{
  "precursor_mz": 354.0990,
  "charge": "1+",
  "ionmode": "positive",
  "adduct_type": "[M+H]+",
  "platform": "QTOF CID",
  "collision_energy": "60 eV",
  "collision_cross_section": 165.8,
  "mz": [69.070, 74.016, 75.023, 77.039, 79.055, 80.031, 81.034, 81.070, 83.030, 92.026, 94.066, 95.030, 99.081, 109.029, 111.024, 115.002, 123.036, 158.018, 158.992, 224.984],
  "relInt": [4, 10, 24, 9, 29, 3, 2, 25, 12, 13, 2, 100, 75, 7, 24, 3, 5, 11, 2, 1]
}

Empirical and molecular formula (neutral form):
C14H18F3NO4S
Structure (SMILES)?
CN(CC1CCOCC1)S(=O)(=O)c1ccccc1OC(F)(F)F
